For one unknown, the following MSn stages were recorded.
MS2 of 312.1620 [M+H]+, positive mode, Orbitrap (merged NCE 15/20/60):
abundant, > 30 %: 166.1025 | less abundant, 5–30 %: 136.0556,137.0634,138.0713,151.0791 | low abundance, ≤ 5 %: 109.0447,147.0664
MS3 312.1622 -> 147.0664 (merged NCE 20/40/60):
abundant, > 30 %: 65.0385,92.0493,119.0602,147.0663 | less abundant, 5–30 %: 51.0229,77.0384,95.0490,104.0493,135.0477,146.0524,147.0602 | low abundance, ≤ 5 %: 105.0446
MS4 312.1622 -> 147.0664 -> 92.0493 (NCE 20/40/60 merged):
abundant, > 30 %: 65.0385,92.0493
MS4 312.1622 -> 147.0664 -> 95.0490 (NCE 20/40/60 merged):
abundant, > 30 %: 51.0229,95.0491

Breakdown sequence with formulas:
C17H19FN5+ -(C10H12FN)-> C7H7N4+ -(CHN3)-> C6H6N+
Neutral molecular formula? C17H18FN5
Write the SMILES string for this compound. CCc1cc(NC(C)c2nnnn2-c2ccccc2)ccc1F
